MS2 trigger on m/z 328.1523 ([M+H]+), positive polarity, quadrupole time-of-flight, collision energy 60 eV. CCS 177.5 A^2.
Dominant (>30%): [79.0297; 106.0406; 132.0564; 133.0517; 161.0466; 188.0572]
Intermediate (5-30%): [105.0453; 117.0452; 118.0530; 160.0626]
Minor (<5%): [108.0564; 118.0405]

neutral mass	327.1444
formula	C15H17N7O2
smiles	Cc1noc(C)c1CN(C)C(=O)Nc1cnn(-c2ncccn2)c1
name	3-[(3,5-dimethyl-1,2-oxazol-4-yl)methyl]-3-methyl-1-[1-(pyrimidin-2-yl)-1H-pyrazol-4-yl]urea
